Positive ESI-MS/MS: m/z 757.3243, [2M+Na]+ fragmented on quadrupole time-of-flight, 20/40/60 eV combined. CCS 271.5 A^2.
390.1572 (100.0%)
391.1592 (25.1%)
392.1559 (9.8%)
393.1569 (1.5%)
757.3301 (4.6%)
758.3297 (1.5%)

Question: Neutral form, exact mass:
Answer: 367.1678
Question: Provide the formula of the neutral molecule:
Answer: C16H25N5O3S
Question: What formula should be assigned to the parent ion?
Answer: C32H50N10NaO6S2+
